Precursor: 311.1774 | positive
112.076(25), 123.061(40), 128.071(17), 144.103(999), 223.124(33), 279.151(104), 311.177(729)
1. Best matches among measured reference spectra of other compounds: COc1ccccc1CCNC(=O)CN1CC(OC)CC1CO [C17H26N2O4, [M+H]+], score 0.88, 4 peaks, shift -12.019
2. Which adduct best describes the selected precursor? [M+H]+
3. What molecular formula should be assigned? C16H23FN2O3
4. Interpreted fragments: 279.151 C15H20FN2O2+, 144.103 C7H14NO2+, 123.061 C8H8F+
5. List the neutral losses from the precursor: CH4O (methanol) to 279.151
6. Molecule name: N-[(3-fluoro-4-methylphenyl)methyl]-2-[3-(methoxymethyl)morpholin-4-yl]acetamide
7. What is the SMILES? COCC1COCCN1CC(=O)NCc1ccc(C)c(F)c1
8. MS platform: Bruker timsTOF Pro 2
9. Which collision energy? 20 eV
10. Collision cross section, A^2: 175.9
